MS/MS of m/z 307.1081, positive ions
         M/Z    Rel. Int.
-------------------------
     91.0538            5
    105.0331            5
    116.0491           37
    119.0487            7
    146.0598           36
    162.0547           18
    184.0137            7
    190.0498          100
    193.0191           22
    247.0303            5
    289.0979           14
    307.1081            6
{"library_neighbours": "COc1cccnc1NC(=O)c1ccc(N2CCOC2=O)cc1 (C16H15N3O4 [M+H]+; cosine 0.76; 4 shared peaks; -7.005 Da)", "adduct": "[M+H]+", "formula": "C18H14N2O3", "groups": "amide, ketone, benzene ring", "smiles": "CC(=O)c1cccc(NC(=O)c2ncc(-c3ccccc3)o2)c1", "instrument": "Orbitrap ID-X", "collision_energy": "NCE 30%"}
